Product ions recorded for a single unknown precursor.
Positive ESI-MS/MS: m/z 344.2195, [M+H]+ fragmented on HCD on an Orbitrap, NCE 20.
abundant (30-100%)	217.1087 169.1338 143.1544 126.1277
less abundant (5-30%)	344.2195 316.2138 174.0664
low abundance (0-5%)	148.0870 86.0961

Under [M+H]+, neutral M equals 344.2195 - 1.0073 = 343.2122 Da.
Within 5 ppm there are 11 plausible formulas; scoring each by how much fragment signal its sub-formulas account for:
C17H25N7O +0.5 ppm, 100%
C17H33N3S2 +1.8 ppm, 84%
C14H26FN7O2 -2.8 ppm, 67%
m/z 169.1338 unexplained by C17H33N3S2; explained by C17H25N7O as C9H17N2O+.
Result: C17H25N7O explains the most MS/MS signal at +0.5 ppm, RDBE 9.
Fragment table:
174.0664 C9H8N3O+, loss of C8H18N4
169.1338 C9H17N2O+, loss of C8H9N5
148.0870 C8H10N3+, loss of C9H16N4O
143.1544 C8H19N2+, loss of C9H7N5O
126.1277 C8H16N+, loss of C9H10N6O
86.0961 C5H12N+, loss of C12H14N6O
Cleavage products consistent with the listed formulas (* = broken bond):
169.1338 *C(=O)NCCN1CCC(C)CC1
143.1544 *NCCN1CCC(C)CC1
126.1277 *CCN1CCC(C)CC1
86.0961 *C1CCN(*)CC1
Taken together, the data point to n1nc(C)n(-c2cccc(NC(=O)NCCN3CCC(C)CC3)c2)n1 (C17H25N7O).
Similar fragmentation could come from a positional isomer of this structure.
